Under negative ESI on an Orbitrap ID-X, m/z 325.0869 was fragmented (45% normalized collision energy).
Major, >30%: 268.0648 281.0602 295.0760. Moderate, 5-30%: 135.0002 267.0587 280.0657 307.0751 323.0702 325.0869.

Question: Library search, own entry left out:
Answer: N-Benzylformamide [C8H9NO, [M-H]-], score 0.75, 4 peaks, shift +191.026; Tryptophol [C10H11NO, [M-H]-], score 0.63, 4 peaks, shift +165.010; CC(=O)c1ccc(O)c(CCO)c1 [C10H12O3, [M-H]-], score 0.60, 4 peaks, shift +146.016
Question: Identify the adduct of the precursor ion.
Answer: [M-H]-
Question: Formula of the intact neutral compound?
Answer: C17H15ClN4O
Question: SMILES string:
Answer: OCCNc1nc(-c2ccccc2)nnc1-c1ccc(Cl)cc1
